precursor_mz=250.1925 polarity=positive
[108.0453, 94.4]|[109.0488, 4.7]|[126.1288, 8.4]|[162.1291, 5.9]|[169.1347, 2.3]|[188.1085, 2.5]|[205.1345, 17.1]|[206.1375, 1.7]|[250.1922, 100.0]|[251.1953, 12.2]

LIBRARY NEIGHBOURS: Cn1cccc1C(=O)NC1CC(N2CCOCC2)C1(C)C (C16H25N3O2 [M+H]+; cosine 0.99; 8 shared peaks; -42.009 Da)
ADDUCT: [M+H]+
NEUTRAL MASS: 249.1841
CANDIDATE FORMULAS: C12H28NO2P (-2.2 ppm), C13H28ClNO (-2.9 ppm), C14H23N3O (+4.5 ppm); 5 CHNOPSFCl formulas within 10 ppm
FORMULA: C14H23N3O
FRAGMENTS: 205.1345 C12H17N2O+, 126.1288 C8H16N+, 108.0453 C6H6NO+
SMILES: CN(C)C1CC(NC(=O)c2cccn2C)C1(C)C
INSTRUMENT: Bruker timsTOF Pro 2
COLLISION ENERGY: 20 eV
CCS: 159.4
